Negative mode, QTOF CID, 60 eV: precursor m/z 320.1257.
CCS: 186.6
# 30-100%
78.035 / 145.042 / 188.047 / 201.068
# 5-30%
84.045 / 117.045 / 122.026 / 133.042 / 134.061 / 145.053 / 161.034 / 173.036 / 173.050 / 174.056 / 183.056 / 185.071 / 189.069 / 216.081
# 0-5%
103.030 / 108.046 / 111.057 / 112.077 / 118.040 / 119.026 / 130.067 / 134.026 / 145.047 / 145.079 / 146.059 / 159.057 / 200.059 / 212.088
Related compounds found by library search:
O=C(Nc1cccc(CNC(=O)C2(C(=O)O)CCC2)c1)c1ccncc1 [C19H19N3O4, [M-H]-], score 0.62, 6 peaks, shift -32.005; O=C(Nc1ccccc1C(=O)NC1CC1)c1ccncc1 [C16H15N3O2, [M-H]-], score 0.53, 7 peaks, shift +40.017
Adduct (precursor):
[M-H]-
Which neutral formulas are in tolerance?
C15H19N3O5 (+1.6 ppm), C14H24ClNO5 (-4.1 ppm), C15H20ClN5O (-8.3 ppm), C19H19N3S (+9.4 ppm); 41 CHNOPSFCl formulas within 10 ppm
Q: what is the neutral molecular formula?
C15H19N3O5
The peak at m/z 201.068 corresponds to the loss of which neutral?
C4H9NO3
What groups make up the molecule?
carboxylic acid, amide, methoxy, pyridine, pyrrolidine
In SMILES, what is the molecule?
CNC(=O)C1(COC)CCCN1C(=O)c1ccc(C(=O)O)nc1
